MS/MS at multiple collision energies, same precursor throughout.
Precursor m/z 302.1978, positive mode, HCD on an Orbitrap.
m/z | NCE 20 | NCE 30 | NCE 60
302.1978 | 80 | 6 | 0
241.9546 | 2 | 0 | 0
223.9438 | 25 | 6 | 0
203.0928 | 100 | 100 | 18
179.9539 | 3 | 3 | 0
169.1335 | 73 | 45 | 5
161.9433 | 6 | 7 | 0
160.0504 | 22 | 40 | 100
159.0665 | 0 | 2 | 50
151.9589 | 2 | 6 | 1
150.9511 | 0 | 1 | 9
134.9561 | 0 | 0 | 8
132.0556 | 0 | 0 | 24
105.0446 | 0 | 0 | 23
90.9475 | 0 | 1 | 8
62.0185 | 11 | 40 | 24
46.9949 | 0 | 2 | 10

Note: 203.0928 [C10H11N4O+] is the top peak at low CE, replaced by 160.0504 [C8H6N3O+] once the energy is high.
1. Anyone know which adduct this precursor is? [M+H]+
2. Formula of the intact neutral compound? C16H23N5O
3. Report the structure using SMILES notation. CC1CCCN(CCNC(=O)c2c(N)nn3ccccc23)C1
